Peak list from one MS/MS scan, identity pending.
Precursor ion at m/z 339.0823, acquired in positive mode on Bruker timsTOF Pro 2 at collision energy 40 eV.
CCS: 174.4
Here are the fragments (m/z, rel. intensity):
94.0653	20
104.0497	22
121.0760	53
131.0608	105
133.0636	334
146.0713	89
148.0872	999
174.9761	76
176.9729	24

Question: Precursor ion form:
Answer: [M+H]+
Question: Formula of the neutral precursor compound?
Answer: C15H13ClF2N4O
Question: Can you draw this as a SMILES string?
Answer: Nc1ccc(C2CCCN2C(=O)c2ccc(F)c(Cl)c2F)nn1
